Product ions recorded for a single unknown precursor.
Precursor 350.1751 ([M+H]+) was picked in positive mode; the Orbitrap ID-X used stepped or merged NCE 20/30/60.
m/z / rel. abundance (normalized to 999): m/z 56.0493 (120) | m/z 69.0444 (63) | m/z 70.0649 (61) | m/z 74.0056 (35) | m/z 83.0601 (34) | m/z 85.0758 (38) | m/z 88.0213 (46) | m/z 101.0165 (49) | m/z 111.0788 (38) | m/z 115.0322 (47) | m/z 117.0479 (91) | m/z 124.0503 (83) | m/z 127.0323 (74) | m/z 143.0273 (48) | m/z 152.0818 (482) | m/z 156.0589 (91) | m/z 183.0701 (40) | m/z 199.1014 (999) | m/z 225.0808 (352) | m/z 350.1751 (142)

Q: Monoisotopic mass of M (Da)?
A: 349.1685
Q: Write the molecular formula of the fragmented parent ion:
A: C15H24N7OS+
Q: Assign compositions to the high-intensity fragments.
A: 225.0808 C9H13N4OS+, 199.1014 C8H15N4S+, 156.0589 C6H10N3S+, 152.0818 C7H10N3O+, 56.0493 C3H6N+
Q: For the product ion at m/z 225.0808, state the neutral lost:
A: C6H11N3
Q: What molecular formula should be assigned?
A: C15H23N7OS
Q: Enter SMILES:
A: CCc1nsc(N2CCN(C(=O)Nc3cn(C)nc3CC)CC2)n1
